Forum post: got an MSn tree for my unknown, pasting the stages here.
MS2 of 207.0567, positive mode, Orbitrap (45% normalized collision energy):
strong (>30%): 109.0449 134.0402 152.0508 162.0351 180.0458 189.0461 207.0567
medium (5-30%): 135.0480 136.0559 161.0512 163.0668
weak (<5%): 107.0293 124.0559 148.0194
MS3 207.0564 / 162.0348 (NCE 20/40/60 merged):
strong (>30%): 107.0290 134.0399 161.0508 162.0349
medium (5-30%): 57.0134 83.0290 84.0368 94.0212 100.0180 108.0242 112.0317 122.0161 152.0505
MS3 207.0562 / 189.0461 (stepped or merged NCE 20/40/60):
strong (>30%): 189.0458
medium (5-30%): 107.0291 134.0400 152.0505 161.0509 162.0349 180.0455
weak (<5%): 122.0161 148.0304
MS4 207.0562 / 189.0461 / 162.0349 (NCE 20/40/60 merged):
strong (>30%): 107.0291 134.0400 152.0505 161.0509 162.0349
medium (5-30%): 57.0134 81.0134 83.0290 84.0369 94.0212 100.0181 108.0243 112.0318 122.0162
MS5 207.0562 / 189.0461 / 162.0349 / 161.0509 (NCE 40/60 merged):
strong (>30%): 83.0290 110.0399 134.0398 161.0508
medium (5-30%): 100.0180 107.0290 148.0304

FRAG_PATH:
C10H8FN2O2+, minus CH3NO gives C9H5FNO+
C10H8FN2O2+, minus H2O gives C10H6FN2O+, minus CHN gives C9H5FNO+
Question: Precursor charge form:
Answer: [M+H]+
Question: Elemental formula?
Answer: C10H7FN2O2
Question: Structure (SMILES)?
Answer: O=C(O)c1cc(F)ccc1-n1ccnc1
